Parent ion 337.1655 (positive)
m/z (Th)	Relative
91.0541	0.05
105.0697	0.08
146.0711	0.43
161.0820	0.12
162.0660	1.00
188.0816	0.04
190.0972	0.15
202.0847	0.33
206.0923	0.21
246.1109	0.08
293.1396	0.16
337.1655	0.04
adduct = [M+H]+
neutral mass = 336.1586
formula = C19H20N4O2
smiles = c1ccc(CCc2nc(-c3ccnc(N4CCOCC4)c3)no2)cc1
name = 4-{4-[5-(2-PHENYLETHYL)-1,2,4-OXADIAZOL-3-YL]PYRIDIN-2-YL}MORPHOLINE
instrument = Orbitrap ID-X
collision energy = NCE 60
